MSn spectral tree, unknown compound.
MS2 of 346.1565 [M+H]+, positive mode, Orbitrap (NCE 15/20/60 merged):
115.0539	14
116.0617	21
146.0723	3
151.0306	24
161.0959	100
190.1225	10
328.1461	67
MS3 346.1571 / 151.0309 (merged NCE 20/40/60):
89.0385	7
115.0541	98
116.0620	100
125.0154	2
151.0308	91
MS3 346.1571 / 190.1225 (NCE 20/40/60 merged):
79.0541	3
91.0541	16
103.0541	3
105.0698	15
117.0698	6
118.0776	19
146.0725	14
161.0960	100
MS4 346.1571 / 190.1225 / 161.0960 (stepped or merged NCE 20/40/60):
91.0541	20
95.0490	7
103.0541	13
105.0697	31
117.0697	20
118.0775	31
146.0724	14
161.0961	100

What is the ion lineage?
C20H25ClNO2+, minus C11H17NO2 gives C9H8Cl+
C20H25ClNO2+, minus C8H9ClO gives C12H16NO+, minus CH3N gives C11H13O+
Top-ranked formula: C20H24ClNO2
Write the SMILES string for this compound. CC(C)(C)c1ccc(C(=O)NCCC(O)c2cccc(Cl)c2)cc1
